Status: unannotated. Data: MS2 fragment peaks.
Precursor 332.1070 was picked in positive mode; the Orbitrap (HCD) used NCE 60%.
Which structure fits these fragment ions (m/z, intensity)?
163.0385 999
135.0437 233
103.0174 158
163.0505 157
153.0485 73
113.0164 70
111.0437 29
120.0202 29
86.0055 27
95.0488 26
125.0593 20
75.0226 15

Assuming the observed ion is [M+H]+, M is 332.1070 - 1.0073 = 331.0997 Da.
Even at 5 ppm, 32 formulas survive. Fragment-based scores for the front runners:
C13H18FN3O4S -1.5 ppm, 100%
C16H17N3O3S +2.0 ppm, 100%
C12H16F2N5O2P -3.8 ppm, 100%
C11H18ClN7OS +4.6 ppm, 100%
Coverage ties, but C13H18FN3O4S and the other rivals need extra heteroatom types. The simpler C16H17N3O3S is right (+2.0 ppm; RDBE 10).
The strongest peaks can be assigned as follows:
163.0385 C9H7O3+, loss of C7H11N3S
153.0485 C7H9N2S+, loss of C9H9NO3
135.0437 C8H7O2+, loss of C8H11N3OS
113.0164 C4H5N2S+, loss of C12H13NO3
103.0174 C7H3O+, loss of C9H15N3O2S
Substructure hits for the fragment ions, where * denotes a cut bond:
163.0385 *C(=O)c1ccc(C(=O)OC)cc1
153.0485 *C1CCN(c2nccs2)C1
135.0437 *c1ccc(C(=O)OC)cc1
Taken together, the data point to C1C(NC(=O)c2ccc(C(=O)OC)cc2)CCN1c1nccs1 (C16H17N3O3S).
